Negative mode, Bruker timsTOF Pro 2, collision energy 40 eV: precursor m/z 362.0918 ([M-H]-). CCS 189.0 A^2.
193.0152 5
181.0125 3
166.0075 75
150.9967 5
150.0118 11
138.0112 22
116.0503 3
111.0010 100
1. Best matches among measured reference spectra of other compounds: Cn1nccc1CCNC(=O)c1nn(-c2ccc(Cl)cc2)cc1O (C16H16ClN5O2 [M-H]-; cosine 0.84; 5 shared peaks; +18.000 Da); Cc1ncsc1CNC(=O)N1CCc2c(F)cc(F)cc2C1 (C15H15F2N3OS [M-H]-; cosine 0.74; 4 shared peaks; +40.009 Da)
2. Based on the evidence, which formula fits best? C17H18ClN3O4
3. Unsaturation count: 10
4. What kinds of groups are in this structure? amide, benzene ring, morpholine, pyrazole, aryl chloride
5. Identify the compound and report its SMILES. O=C(c1nn(-c2ccc(Cl)cc2)cc1O)N1CCOC2(CCOC2)C1
